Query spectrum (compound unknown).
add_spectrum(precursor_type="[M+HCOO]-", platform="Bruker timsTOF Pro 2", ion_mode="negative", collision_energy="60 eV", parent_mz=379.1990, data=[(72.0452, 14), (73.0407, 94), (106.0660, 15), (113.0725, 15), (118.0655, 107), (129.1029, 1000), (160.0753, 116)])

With [M+HCOO]- as the ion type, we get M = 379.1990 - 44.9982 = 334.2008.
There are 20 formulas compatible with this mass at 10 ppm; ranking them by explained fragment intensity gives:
C17H26N4O3 +0.9 ppm, 100%
C11H27N8O2P +4.0 ppm, 100%
C15H23FN8 -6.5 ppm, 100%
C17H26F4N2 -7.2 ppm, 100%
C13H22N10O +9.0 ppm, 100%
Fragment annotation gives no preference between C17H26N4O3 and C15H23FN8; C17H26N4O3 is the formula (+0.9 ppm, RDBE 7).
Diagnostic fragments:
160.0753 C10H10NO-, loss of C8H17N3O4
129.1029 C6H13N2O-, loss of C12H14N2O4
118.0655 C8H8N-, loss of C10H19N3O5
73.0407 C2H5N2O-, loss of C16H22N2O4
Observed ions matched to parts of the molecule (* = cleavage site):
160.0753 *CCc1ccc(NC(C)=O)cc1
129.1029 *NCC(=O)NC(C)(C)C
What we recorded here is N-tert-butyl-2-({[2-(4-acetamidophenyl)ethyl]carbamoyl}amino)acetamide, with formula C17H26N4O3 and SMILES c1(CCNC(=O)NCC(=O)NC(C)(C)C)ccc(NC(C)=O)cc1.
